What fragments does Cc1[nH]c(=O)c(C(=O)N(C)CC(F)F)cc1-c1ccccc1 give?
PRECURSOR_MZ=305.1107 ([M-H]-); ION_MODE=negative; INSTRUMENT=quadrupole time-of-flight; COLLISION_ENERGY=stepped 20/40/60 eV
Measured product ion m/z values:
{"mz_array": [265.098, 285.104, 305.111, 208.077, 209.074, 222.080, 250.075, 237.104, 249.067, 184.077, 182.061, 210.055, 210.093, 167.049, 221.072],
 "intensity_array": [100, 83, 38, 22, 13, 10, 8, 7, 7, 6, 4, 3, 2, 2, 2],
 "ann": ["C16H13N2O2-", "C16H14FN2O2-", "C16H15F2N2O2-", "", "C10H10FN2O2-", "C14H10N2O-", "C15H10N2O2-", "C15H13N2O-", "C15H9N2O2-", "C12H10NO-", "C12H8NO-", "C13H8NO2-", "", "C12H7O-", "C14H9N2O-"]}
